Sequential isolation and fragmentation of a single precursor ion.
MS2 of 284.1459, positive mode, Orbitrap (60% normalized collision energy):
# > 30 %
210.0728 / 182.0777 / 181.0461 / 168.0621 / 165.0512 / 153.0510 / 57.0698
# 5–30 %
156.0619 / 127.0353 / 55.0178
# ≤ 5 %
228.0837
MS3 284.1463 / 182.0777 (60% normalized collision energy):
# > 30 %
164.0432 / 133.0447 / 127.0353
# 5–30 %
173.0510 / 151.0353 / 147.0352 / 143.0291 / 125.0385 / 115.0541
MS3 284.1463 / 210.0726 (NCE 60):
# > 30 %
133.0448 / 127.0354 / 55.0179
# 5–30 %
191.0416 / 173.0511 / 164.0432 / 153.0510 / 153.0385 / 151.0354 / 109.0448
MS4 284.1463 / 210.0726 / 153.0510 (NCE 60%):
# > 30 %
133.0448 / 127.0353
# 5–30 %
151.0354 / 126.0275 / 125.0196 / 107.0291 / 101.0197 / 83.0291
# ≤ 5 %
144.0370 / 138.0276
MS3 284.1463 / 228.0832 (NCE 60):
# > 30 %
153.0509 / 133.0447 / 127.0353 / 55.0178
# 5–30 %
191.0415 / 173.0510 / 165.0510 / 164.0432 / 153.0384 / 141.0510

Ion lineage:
C15H20F2NO2+, minus C5H10O2 gives C10H10F2N+
C15H20F2NO2+, minus C4H10O gives C11H10F2NO+, minus C2H3NO gives C9H7F2+
C15H20F2NO2+, minus C4H8 gives C11H12F2NO2+
1. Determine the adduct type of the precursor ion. [M+H]+
2. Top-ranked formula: C15H19F2NO2
3. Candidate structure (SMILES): CC(C)(C)N1CC(C(=O)O)C(c2ccc(F)cc2F)C1
